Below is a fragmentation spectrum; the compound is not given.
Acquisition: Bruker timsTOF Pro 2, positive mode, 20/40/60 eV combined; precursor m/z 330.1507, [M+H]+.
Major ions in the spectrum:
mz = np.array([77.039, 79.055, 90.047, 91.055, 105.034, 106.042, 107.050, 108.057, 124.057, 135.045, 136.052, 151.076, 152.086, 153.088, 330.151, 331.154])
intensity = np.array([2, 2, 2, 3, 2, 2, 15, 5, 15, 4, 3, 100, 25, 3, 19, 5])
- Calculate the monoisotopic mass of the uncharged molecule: 329.1427
- Ion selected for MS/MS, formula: C19H21FNO3+
- Key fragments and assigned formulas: 152.086 C9H11FN+; 124.057 C7H7FN+; 108.057 C7H8O+
- Peak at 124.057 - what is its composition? C7H7FN+
- Interpret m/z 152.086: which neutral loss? C10H10O3
- What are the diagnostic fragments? 77.039 = phenyl
- Which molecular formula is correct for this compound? C19H20FNO3
- Ring/double-bond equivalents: 10
- Which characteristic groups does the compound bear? amide; methoxy; benzene ring; aryl fluoride
- Structure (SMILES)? COc1ccc(CC(=O)N2CCCc3ccc(F)cc32)cc1OC
- Can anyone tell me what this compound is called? 2-(3,4-dimethoxyphenyl)-1-(7-fluoro-1,2,3,4-tetrahydroquinolin-1-yl)ethan-1-one
